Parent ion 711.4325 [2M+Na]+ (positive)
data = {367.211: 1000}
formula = C19H28N4O2
fragments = 367.211 C19H28N4NaO2+
instrument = Bruker timsTOF Pro 2
collision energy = 20 eV
ccs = 263.4
